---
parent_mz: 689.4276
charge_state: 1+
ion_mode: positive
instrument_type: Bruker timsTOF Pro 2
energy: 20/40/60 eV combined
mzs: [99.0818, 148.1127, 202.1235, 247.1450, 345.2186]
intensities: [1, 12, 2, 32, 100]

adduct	[2M+H]+
formula	C20H28N2O3
smiles	Cc1cc(C)c(N2CC(C(=O)NC3(C)CCOCC3)CC2=O)c(C)c1
